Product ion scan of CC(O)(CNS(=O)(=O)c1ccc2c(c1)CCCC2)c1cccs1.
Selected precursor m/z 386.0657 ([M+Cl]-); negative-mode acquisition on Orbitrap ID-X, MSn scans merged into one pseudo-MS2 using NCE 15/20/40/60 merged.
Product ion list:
major, 30-100%: 350.0887 [C17H20NO3S2-] 266.0854 [C13H16NO3S-] 195.0484 [C10H11O2S-] 82.9961 [C4H3S-]. moderate, 5-30%: 210.0593 [C10H12NO2S-] 146.0976 64.9702 [HO2S-] 63.9624 [O2S-]. minor, 0-5%: 386.0695 147.0817.
